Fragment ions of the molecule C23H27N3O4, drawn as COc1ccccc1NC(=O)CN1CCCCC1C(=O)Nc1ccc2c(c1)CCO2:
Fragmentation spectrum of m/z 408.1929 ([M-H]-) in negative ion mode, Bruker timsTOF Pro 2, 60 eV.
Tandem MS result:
107.038 = 100
122.061 = 3
133.053 = 2
134.025 = 20
134.061 = 12
